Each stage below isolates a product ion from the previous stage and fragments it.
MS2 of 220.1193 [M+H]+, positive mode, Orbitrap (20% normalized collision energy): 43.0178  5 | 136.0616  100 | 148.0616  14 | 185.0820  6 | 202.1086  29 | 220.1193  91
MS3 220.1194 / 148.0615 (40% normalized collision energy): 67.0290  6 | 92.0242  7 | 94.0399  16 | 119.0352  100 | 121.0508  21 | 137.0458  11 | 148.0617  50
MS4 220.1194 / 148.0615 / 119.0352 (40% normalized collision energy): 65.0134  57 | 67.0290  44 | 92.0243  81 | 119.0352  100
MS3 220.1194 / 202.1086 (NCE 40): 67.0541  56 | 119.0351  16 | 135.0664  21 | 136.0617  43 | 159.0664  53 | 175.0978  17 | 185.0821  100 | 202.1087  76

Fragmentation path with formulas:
C10H14N5O+, minus C4H8O gives C6H6N5+, minus CH3N gives C5H3N4+
C10H14N5O+, minus H2O gives C10H12N5+
Q: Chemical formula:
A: C10H13N5O
Q: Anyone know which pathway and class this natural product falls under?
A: Alkaloids / Pseudoalkaloids / Purine alkaloids
Q: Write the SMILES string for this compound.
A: [nH]1cnc2ncnc(NCC=C(C)CO)c12
Q: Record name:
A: trans-Zeatin
Q: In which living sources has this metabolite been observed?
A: Zea mays, Solanum lycopersicum and others
